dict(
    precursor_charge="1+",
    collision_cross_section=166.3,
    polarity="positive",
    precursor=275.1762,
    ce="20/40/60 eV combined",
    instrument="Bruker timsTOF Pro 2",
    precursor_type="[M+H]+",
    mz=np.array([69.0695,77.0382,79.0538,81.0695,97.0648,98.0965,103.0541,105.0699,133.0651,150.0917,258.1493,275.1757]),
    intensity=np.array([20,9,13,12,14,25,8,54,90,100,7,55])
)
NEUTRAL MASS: 274.1681
PRECURSOR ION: C16H23N2O2+
FRAGMENTS: 150.0917 C9H12NO+; 133.0651 C9H9O+; 105.0699 C8H9+; 98.0965 C6H12N+; 97.0648 C6H9O+; 81.0695 C6H9+; 79.0538 C6H7+; 69.0695 C5H9+
DIAGNOSTIC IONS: 77.0382 = phenyl
FORMULA: C16H22N2O2
RDBE: 7
GROUPS: amide; primary amine; benzene ring
SMILES: NCC1(C(=O)NC2COc3ccccc3C2)CCCC1
